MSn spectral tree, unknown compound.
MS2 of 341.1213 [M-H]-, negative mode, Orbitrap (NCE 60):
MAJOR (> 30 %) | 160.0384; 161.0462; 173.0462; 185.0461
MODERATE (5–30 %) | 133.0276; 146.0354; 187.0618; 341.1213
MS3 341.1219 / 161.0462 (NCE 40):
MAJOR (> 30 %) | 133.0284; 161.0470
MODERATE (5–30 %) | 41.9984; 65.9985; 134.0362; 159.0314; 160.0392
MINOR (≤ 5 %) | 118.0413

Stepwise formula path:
C18H15F2N4O-, minus C11H10F2 gives C7H5N4O-
FORMULA: C18H16F2N4O
SMILES: O=c1[nH]cnc2c(N3CCC(c4ccc(F)c(F)c4)CC3)nccc12
